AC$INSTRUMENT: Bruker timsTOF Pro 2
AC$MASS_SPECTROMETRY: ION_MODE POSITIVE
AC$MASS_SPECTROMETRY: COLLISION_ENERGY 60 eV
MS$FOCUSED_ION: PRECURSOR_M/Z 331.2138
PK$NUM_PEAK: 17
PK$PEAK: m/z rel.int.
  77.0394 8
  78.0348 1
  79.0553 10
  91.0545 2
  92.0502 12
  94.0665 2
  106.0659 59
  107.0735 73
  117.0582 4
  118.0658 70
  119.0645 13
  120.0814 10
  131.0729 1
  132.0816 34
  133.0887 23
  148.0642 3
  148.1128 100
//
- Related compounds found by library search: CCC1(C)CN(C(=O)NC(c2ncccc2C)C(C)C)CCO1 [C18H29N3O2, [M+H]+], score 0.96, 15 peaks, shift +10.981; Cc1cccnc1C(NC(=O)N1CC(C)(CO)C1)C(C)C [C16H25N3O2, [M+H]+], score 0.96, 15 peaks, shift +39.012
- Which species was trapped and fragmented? [M+H]+
- Calculate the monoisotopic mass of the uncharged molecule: 330.2056
- what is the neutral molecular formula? C18H26N4O2
- Structure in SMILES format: Cc1cccnc1C(NC(=O)N1CC(=O)N(CC2CC2)C1)C(C)C
- Putative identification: 3-(cyclopropylmethyl)-N-[2-methyl-1-(3-methylpyridin-2-yl)propyl]-4-oxoimidazolidine-1-carboxamide
